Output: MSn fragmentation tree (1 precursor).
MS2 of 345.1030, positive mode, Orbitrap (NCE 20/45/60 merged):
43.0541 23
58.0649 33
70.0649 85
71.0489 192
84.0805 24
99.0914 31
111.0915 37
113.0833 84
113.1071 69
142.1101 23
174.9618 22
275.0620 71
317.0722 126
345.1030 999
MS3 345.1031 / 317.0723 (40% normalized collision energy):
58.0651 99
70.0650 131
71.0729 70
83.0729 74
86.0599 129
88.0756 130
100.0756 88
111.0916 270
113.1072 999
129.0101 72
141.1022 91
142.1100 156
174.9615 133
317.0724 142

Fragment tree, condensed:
C15H22ClN2O3S+, minus C2H4 gives C13H18ClN2O3S+
Adduct	[M+H]+
Formula	C15H21ClN2O3S
Smiles	C1CN(C2CCOC2)CCCN1S(=O)(=O)c1cccc(Cl)c1
